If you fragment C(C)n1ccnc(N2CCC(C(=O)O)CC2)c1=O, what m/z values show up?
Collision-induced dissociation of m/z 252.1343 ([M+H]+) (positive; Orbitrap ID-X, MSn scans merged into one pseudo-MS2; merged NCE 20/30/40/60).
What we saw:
data <- data.frame(MZ = c(67.0542, 69.0447, 97.0396, 124.0505, 150.0662, 152.0818, 178.0976, 188.0819, 206.1289, 216.1133, 234.1239, 252.1344),
  RelativeIntensity = c(8, 20, 25, 20, 12, 73, 23, 10, 100, 17, 80, 32),
  label = c("C5H7+", "C3H5N2+", "C4H5N2O+", "C5H6N3O+", "C7H8N3O+", "C7H10N3O+", "C9H12N3O+", "C10H10N3O+", "C11H16N3O+", "C12H14N3O+", "C12H16N3O2+", "C12H18N3O3+"))
